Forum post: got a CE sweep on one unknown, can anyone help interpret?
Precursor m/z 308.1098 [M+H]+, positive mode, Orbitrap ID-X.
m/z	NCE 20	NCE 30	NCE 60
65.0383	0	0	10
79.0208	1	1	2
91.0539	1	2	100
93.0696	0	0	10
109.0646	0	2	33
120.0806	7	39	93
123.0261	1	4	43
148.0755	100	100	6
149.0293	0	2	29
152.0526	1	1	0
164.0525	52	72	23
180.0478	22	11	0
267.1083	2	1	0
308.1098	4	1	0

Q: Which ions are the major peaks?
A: 180.0478 C9H10NOS+; 164.0525 C9H10NS+; 149.0293 C8H7NS+; 120.0806 C8H10N+; 93.0696 C7H9+; 91.0539 C7H7+
Q: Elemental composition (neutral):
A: C19H17NOS
Q: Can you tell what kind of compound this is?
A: Benzenoids / Naphthalenes
Q: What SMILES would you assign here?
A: Cc1cccc(N(C)C(=S)Oc2ccc3ccccc3c2)c1
Q: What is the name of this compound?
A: tolnaftate
